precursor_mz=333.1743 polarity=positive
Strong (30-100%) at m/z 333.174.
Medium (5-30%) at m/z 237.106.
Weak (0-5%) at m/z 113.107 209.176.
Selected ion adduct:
[M+H]+
Which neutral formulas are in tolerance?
C17H24N4OS (-0.2 ppm), C9H26ClFN8S (-1.0 ppm), C11H27Cl2FN6 (+3.6 ppm), C18H25N2O2P (+5.0 ppm); 18 CHNOPSFCl formulas within 5 ppm
Identify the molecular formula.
C17H24N4OS
Which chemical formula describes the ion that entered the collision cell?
C17H25N4OS+
Main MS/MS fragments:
237.106 C12H17N2OS+, 209.176 C11H21N4+
Deduced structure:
Cc1cc(C)n(CCN2CCN(C(=O)Cc3cccs3)CC2)n1
Instrument:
Orbitrap ID-X
Which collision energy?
15% (normalized)
